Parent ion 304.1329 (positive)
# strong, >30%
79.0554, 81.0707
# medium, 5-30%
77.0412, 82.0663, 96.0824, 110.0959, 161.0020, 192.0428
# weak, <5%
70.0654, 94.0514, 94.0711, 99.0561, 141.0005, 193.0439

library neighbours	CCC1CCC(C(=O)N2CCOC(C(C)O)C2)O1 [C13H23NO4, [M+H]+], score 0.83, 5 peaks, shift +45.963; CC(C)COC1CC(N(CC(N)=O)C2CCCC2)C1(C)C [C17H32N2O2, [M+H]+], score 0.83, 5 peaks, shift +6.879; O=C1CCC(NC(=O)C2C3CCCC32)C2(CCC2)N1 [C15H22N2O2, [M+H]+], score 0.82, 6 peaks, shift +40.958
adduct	[M+H]+
formula	C12H21N3O4S
smiles	COC1CCC(N(C)S(=O)(=O)c2c(N)noc2C)CC1
name	3-amino-N-(4-methoxycyclohexyl)-N,5-dimethyl-1,2-oxazole-4-sulfonamide
instrument	Bruker timsTOF Pro 2
collision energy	60 eV
ccs	171.0
